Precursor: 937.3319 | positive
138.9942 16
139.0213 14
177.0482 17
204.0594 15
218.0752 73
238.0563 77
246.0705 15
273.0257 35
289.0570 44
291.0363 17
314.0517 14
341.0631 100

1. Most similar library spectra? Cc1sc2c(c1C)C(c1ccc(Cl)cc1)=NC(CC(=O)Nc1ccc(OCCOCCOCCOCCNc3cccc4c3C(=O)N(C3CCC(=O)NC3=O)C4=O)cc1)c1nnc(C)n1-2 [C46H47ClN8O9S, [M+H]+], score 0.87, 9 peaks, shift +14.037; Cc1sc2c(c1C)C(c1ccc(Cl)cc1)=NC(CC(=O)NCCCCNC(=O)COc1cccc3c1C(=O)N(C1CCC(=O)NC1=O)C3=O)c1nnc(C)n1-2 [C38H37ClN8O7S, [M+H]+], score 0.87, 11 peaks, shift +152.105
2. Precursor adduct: [M+H]+
3. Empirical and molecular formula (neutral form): C48H54Cl2N10O2S2
4. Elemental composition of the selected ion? C48H55Cl2N10O2S2+
5. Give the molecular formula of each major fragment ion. 314.0517 C16H13ClN3S+; 177.0482 C9H9N2S+
6. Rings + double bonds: 26
7. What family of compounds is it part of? Organoheterocyclic compounds / Thienodiazepines
8. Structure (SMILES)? c1(C)sc2c(c1C)C(c1ccc(Cl)cc1)=NC(CC(=O)NCCCCCCCCCCNC(=O)CC1N=C(c3ccc(Cl)cc3)c3c(sc(C)c3C)-n3c(C)nnc31)c1nnc(C)n1-2
9. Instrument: Orbitrap ID-X
10. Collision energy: NCE 60
